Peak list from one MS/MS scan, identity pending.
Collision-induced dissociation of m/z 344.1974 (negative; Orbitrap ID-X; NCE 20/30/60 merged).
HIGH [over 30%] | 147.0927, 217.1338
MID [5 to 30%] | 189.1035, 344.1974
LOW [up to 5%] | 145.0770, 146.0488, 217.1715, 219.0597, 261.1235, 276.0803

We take [M-H]-, so the intact neutral weighs 344.1974 + 1.0073 = 345.2047 Da.
Only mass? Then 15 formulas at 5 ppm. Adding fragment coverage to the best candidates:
C9H25F2N9O3 -0.5 ppm, 53%
C13H28N7O2P +1.4 ppm, 96%
C19H27N3O3 -1.6 ppm, 96%
C12H24FN9O2 +2.8 ppm, 96%
C12H27N9OS -3.6 ppm, 95%
Parsimony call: C19H27N3O3 (-1.6 ppm, RDBE 8) beats C13H28N7O2P, which covers the fragments equally but needs more heteroatom kinds.
Product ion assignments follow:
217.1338 C13H17N2O-, loss of C6H9NO2
189.1035 C11H13N2O-, loss of C8H13NO2
147.0927 C9H11N2-, loss of C10H15NO3
Portions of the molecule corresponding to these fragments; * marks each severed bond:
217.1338 *Nc1ccc2c(c1)N(C(=O)C(C)C)CCC2
147.0927 *Nc1ccc2c(c1)N(*)CCC2
This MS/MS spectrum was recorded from CC(C)C(=O)N1CCCc2ccc(NC(=O)NCC3CCCO3)cc21, which has the formula C19H27N3O3.
